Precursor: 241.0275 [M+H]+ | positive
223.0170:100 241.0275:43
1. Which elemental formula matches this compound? C9H8N2O4S
2. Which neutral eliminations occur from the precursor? H2O (water) to 223.0170
3. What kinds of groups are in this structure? carboxylic acid; sulfone; pyridine; imidazole
4. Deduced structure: n12ccccc1c(C(=O)O)nc2S(C)(=O)=O
5. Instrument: Orbitrap ID-X
6. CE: 15% (normalized)
